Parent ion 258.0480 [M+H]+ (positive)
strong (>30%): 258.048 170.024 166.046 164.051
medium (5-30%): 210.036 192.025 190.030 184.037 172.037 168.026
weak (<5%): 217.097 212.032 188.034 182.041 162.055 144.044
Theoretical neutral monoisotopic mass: 257.0412. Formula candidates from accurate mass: C5H7ClF3N7 (+1.4 ppm), C10H6F3N3O2 (-1.9 ppm), C7H13ClFN3O2S (+2.4 ppm), C6H13FN3O3PS (+3.1 ppm); 13 CHNOPSFCl formulas within 5 ppm. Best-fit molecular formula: C10H6F3N3O2. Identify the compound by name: 1-[2-(trifluoromethyl)phenyl]-1H-1,2,3-triazole-4-carboxylic acid. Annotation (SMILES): O=C(O)c1cn(-c2ccccc2C(F)(F)F)nn1. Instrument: Orbitrap ID-X. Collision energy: NCE 15%.
